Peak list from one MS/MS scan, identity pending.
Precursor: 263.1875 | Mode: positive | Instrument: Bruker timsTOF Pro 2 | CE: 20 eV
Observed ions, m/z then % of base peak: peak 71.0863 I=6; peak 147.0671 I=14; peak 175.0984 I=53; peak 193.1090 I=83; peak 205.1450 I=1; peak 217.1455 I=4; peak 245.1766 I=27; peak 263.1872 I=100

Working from [M+H]+: M = 263.1875 - 1.0073 = 262.1802 Da.
Entry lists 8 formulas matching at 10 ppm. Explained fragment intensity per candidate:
C12H27N2O2P -3.0 ppm, 100%
C14H22N4O +3.3 ppm, 100%
C13H26O5 +8.4 ppm, 100%
No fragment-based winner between C14H22N4O and C13H26O5; C14H22N4O is assigned (+3.3 ppm, RDBE 6).
Annotated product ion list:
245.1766 C14H21N4+, loss of water (H2O)
217.1455 C12H17N4+, loss of C2H6O
193.1090 C9H13N4O+, loss of C5H10
175.0984 C9H11N4+, loss of C5H12O
147.0671 C7H7N4+, loss of C7H16O
71.0863 C5H11+, loss of C9H12N4O
Cleaved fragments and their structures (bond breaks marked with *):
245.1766 *CCCN(CC(C)(C)C)c1nc(C)cc(C#N)n1
217.1455 *CN(CC(C)(C)C)c1nc(C)cc(C#N)n1
193.1090 *N(CCCO)c1nc(C)cc(C#N)n1
71.0863 *CC(C)(C)C
Result: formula C14H22N4O, SMILES C(N(CCCO)c1nc(C)cc(C#N)n1)C(C)(C)C
